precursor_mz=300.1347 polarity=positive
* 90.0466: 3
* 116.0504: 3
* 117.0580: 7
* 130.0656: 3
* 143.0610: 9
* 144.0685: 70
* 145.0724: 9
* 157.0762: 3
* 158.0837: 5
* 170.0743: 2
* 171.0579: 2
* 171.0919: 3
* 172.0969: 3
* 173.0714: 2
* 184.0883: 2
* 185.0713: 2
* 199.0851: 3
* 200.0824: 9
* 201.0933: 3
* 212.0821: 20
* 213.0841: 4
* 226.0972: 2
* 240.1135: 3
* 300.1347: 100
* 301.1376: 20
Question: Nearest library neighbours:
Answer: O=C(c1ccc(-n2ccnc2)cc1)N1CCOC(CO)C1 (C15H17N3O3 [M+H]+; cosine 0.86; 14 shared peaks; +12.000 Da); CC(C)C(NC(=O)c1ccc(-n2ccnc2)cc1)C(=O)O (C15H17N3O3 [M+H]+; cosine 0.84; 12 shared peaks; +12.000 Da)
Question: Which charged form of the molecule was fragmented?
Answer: [M+H]+
Question: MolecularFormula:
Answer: C16H17N3O3
Question: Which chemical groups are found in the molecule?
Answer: ester; amide; methoxy; benzene ring; imidazole
Question: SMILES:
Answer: c1cc(-n2ccnc2)ccc1C(=O)N(CC(=O)OC)C1CC1
Question: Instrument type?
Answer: Bruker timsTOF Pro 2
Question: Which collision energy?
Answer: stepped 20/40/60 eV
Question: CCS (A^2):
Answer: 179.7
